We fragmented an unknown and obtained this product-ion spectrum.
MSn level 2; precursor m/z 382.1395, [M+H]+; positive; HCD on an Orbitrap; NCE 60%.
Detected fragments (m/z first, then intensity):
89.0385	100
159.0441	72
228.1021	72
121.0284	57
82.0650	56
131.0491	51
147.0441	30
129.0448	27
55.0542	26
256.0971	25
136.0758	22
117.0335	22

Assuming [M+H]+, what neutral mass results? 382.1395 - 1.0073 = 381.1322 Da.
Even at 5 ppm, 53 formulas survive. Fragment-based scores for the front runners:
C20H19N3O5 -0.6 ppm, 100%
C15H20ClN7O3 +1.6 ppm, 100%
C14H20N7O4P +2.1 ppm, 100%
C13H16FN9O4 +3.4 ppm, 100%
Tie-break: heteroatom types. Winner C20H19N3O5 (-0.6 ppm, RDBE 13); runner-up C15H20ClN7O3 needs more element kinds.
Formulas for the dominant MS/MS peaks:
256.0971 C15H14NO3+, loss of C5H6N2O2
228.1021 C14H14NO2+, loss of C6H6N2O3
147.0441 C9H7O2+, loss of C11H13N3O3
131.0491 C9H7O+, loss of C11H13N3O4
129.0448 C8H5N2+, loss of C12H15NO5
82.0650 C5H8N+, loss of C15H12N2O5
55.0542 C4H7+, loss of C16H13N3O5
Best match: COc1cncc(OC2CCCN(C(=O)c3cc(=O)c4ccccc4o3)C2)n1 [C20H19N3O5]
